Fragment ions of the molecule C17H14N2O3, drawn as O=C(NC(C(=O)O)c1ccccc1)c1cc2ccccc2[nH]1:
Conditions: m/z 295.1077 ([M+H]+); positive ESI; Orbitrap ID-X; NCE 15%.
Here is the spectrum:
106.065  73 C7H8N+
118.065  2 C8H8N+
144.044  100 C9H6NO+
206.096  2
249.102  22 C16H13N2O+
295.108  4 C17H15N2O3+
